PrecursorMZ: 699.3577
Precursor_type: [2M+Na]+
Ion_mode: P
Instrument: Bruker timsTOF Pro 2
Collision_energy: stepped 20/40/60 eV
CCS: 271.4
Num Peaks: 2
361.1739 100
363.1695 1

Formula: C18H22N6O
Precursor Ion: C36H44N12NaO2+
Fragments: 361.1739 C18H22N6NaO+
